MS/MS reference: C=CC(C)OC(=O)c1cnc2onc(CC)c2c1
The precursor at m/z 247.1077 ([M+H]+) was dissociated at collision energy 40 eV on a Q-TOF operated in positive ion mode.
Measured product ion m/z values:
#mass,Relative (%),label
119.0248,100,C6H3N2O+
165.0300,86,C7H5N2O3+
147.0202,20,C7H3N2O2+
109.0404,15,
93.0457,11,C5H5N2+
137.0354,10,C6H5N2O2+
91.0299,10,C5H3N2+
103.0300,8,C6H3N2+
82.0296,7,
81.0457,2,
CCS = 160.1
